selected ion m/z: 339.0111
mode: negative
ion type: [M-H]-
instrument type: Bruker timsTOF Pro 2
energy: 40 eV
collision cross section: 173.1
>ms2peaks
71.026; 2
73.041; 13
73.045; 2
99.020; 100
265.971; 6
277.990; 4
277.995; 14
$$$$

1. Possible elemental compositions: C15H11Cl2FN2O2 (+0.6 ppm), C7H15Cl2FN4O4S (+2.5 ppm), C12H10FN4O3PS (-3.4 ppm), C10H13O11P (-3.4 ppm), C12H15Cl2FN2O2S (-9.3 ppm); 133 CHNOPSFCl formulas within 10 ppm
2. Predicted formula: C15H11Cl2FN2O2
3. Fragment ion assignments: 277.995 C14H7Cl2FN-; 265.971 C13H5Cl2FO-; 99.020 C3H3N2O2-; 73.041 C2H5N2O-
4. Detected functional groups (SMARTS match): amide, benzene ring, aryl fluoride, aryl chloride
5. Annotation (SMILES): NC(=O)CNC(=O)c1ccc(F)cc1-c1ccc(Cl)c(Cl)c1
